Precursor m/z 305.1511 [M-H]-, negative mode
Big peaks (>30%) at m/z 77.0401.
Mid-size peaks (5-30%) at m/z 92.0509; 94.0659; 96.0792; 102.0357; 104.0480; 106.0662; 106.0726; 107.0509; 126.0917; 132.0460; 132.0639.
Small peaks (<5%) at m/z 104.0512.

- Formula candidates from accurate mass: C9H22N8O2S (-0.9 ppm), C16H22N2O4 (+1.4 ppm), C13H23FN2O5 (-2.4 ppm), C17H23FN2S (+5.8 ppm), C16H23ClN4 (-9.0 ppm); 24 CHNOPSFCl formulas within 10 ppm
- Write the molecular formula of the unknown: C16H22N2O4
- Translate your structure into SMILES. O=C(NCc1cccc(C(=O)O)c1)N1CC(OC)CCC1C
- MS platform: Bruker timsTOF Pro 2
- Energy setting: 60 eV
- CCS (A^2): 175.5
